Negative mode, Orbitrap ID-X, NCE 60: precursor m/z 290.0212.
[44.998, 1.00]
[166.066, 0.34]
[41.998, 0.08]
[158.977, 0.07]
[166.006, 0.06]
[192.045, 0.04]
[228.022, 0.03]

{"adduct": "[M-H]-", "formula": "C14H10ClNO4", "precursor_ion": "C14H9ClNO4-", "fragments": "228.022 C13H7ClNO-; 192.045 C13H6NO-; 166.066 C12H8N-; 44.998 CHO2-", "smiles": "O=C(O)c1ccccc1Nc1cc(Cl)ccc1C(=O)O", "name": "Lobenzarit"}
